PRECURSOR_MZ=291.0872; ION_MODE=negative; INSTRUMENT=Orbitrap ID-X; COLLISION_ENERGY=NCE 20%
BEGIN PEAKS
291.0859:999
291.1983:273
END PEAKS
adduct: [M-H]-
formula: C15H16O6
